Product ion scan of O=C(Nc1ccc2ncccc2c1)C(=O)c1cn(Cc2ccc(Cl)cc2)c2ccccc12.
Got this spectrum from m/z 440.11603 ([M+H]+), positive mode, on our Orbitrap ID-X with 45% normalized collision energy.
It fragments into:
125.01511:78[C7H6Cl+] 145.07605:34[C9H9N2+] 171.05537:999[C10H7N2O+] 268.05322:23[C16H11ClNO+]
